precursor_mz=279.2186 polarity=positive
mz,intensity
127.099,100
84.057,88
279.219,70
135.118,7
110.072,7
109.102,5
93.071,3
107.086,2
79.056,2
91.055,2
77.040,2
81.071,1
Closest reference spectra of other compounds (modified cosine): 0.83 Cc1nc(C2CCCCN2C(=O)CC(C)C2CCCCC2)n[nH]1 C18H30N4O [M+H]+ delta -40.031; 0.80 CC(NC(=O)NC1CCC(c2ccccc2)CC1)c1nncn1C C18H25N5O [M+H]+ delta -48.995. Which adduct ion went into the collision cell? [M+H]+. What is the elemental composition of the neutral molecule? C15H26N4O. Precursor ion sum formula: C15H27N4O+. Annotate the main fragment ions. 135.118 C10H15+; 127.099 C5H11N4+; 110.072 C5H8N3+; 109.102 C8H13+; 84.057 C3H6N3+. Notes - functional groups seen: amide. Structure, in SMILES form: CC(NC(=O)CC(C)C1CCCCC1)c1nncn1C. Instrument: Bruker timsTOF Pro 2. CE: 20/40/60 eV combined. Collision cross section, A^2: 174.1.
